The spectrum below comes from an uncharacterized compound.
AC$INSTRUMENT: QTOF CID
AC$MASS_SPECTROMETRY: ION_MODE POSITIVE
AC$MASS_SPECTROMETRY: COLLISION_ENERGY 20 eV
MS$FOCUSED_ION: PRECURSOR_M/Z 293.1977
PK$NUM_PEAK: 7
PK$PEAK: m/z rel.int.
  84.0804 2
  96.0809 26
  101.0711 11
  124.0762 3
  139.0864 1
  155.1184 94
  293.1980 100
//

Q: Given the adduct [M+H]+, what is the neutral mass? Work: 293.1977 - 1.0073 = 292.1904 Da.
Accurate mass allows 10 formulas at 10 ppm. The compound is C15H24N4O2 (+1.7 ppm, 6 rings plus double bonds).
Interpretation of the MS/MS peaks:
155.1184 C8H15N2O+, loss of C7H10N2O
101.0711 C4H9N2O+, loss of C11H16N2O
96.0809 C6H10N+, loss of C9H15N3O2
The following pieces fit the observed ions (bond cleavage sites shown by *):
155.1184 *C1CCN(CC(=O)NC)CC1
96.0809 *CN1CCC(*)CC1
So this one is 2-(4-{[(6-methoxypyridin-2-yl)methyl]amino}piperidin-1-yl)-N-methylacetamide, C15H24N4O2, with SMILES CNC(=O)CN1CCC(NCc2cccc(OC)n2)CC1.
